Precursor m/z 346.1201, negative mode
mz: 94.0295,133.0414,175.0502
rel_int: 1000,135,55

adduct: [M-H]-
candidate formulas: C20H17N3O3 (+1.1 ppm), C13H27Cl2NO5 (+2.2 ppm), C10H24ClFN5O3P (-4.5 ppm), C14H25ClF3NOS (-6.8 ppm), C9H23ClFN7O2S (-9.4 ppm); 74 CHNOPSFCl formulas within 10 ppm
formula: C20H17N3O3
groups: amide; benzene ring; pyridine
smiles: CC(=O)Nc1cccc(NC(=O)c2cccc(Oc3ccncc3)c2)c1
instrument: Bruker timsTOF Pro 2
collision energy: 60 eV
ccs: 196.4
